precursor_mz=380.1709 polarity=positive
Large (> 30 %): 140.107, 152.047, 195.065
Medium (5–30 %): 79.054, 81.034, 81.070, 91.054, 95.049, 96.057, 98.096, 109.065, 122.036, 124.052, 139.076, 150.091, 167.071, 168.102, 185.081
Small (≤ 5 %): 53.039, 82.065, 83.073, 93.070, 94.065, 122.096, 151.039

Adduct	[M+H]+
Formula	C19H25NO7
Fragments	195.065 C10H11O4+, 168.102 C9H14NO2+, 152.047 C8H8O3+, 140.107 C8H14NO+, 139.076 C8H11O2+
Rdbe	8
Smiles	COc1cc(C(=O)OC2(C(=O)O)CC3CCC(C2)N3C)cc(OC)c1OC
Instrument	Orbitrap ID-X
Collision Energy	60% (normalized)
